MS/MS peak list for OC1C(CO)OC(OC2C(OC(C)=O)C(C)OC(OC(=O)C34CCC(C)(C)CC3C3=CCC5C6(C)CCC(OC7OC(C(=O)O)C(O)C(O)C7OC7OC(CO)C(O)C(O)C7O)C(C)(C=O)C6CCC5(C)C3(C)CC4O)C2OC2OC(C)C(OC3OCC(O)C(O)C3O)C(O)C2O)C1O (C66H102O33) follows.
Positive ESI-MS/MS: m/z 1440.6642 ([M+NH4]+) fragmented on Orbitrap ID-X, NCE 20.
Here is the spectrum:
83.0490 14 C5H7O+
111.0438 50
129.0549 13 C6H9O3+
171.0649 29 C8H11O4+
189.0758 100 C8H13O5+
317.1232 25
321.1181 14
335.1339 24
